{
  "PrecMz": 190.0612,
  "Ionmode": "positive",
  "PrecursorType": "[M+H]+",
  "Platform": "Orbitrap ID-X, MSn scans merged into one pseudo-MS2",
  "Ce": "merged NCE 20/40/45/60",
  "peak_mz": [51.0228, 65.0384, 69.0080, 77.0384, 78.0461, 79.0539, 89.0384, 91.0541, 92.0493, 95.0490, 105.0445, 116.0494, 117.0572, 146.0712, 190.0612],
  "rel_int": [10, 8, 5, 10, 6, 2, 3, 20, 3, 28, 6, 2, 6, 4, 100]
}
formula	C9H7N3O2
groups	carboxylic acid, benzene ring
smiles	O=C(O)c1cnnn1-c1ccccc1
